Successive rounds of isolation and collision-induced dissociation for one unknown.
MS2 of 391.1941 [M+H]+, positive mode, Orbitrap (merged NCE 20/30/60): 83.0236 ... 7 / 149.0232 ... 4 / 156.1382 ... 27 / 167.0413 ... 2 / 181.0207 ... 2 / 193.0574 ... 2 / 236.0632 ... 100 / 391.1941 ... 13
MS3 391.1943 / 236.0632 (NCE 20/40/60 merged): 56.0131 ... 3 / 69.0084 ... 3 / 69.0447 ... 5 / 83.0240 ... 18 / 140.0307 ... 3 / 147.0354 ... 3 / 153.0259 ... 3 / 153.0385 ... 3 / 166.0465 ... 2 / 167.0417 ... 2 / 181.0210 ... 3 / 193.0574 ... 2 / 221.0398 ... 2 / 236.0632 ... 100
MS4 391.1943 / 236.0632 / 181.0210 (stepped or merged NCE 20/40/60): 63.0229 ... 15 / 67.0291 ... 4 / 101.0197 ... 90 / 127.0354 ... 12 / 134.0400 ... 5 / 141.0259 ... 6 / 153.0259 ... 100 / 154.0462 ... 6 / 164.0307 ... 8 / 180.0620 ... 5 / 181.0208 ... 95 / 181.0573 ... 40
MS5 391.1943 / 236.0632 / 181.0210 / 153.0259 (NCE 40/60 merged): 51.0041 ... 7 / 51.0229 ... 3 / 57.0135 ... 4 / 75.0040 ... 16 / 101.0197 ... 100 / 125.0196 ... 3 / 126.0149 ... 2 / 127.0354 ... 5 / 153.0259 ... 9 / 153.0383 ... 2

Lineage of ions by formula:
C20H25F2N4O2+, minus C9H17NO gives C11H8F2N3O+
1. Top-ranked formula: C20H24F2N4O2
2. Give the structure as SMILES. C(=O)(Nc1cc(-c2ccc(F)cc2F)nn1C)N1CCCC2(CCOCC2)C1
